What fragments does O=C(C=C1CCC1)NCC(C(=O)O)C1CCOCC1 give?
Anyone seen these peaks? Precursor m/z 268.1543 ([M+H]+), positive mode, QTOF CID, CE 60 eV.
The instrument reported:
67.019=0.09,77.039=0.09,79.055=0.05,83.050=0.17,91.056=0.08,95.050=1.00,124.076=0.04
